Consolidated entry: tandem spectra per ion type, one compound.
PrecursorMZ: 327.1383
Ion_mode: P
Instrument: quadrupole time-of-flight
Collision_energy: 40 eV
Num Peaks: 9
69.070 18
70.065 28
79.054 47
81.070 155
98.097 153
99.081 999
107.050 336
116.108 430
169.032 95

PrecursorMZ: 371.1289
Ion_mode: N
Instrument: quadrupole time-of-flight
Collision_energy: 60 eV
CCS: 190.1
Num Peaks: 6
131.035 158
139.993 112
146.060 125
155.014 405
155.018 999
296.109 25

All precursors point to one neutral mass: 326.1310 from 327.1383 as [M+H]+; 326.1307 from 371.1289 as [M+HCOO]-.
1. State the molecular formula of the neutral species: C15H22N2O4S
2. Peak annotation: from the [M+HCOO]- precursor, 155.018 C7H7O2S-; 139.993 C6H4O2S-
3. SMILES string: CC(NC(=O)NCc1ccc(S(C)(=O)=O)cc1)C1CCCO1
